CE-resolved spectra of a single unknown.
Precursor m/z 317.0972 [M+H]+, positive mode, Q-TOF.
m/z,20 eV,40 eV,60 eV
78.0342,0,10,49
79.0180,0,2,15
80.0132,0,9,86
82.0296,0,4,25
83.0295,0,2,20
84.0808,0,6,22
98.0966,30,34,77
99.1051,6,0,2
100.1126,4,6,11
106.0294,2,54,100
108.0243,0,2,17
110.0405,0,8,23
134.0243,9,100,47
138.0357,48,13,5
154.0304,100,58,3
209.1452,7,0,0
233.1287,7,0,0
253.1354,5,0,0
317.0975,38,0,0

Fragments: 154.0304 C7H5FNO2+; 138.0357 C7H5FNO+; 110.0405 C6H5FN+; 108.0243 C6H3FN+; 100.1126 C6H14N+; 98.0966 C6H12N+; 84.0808 C5H10N+
Formula: C13H17FN2O4S
Smiles: CC1CCN(S(=O)(=O)Nc2ccc(F)c(C(=O)O)c2)CC1
